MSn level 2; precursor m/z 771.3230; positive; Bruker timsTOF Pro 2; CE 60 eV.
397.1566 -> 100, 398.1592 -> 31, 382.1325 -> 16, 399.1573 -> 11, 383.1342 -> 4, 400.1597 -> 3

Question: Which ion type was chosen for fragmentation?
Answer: [2M+Na]+
Question: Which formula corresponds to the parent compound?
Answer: C20H26N2O3S
